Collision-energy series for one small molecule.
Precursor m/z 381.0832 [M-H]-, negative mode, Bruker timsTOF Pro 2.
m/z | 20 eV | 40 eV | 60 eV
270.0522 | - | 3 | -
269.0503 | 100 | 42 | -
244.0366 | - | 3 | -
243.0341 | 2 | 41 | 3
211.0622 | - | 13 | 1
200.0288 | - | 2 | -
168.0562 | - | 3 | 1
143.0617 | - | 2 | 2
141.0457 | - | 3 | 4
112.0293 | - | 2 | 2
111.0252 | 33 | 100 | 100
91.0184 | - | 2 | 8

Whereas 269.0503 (C13H9N4OS-) is the most intense fragment under gentle conditions, 111.0252 (C6H4FO-) prevails under harsh ones.
Composition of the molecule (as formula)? C19H15FN4O2S
Identify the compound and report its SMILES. O=c1[nH]c(SCCOc2ccccc2F)nc2c1cnn2-c1ccccc1
